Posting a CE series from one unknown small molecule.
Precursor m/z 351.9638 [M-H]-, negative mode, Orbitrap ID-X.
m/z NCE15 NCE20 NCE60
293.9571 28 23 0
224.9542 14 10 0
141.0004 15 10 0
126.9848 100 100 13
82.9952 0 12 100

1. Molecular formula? C14H12BrNO3S
2. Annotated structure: O=C(COC(=O)c1ccsc1)NCc1ccc(Br)cc1
